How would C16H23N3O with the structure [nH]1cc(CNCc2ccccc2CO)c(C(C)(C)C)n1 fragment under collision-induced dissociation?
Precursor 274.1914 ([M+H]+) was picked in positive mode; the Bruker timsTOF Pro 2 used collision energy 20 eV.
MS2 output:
mz = [137.108,138.092,120.081,121.066,122.084,274.190];
intensity = [999,323,177,59,25,22];
ann = ["C8H13N2+","C8H12NO+","C8H10N+","C8H9O+","C7H10N2+","C16H24N3O+"]
Collision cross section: 168.3
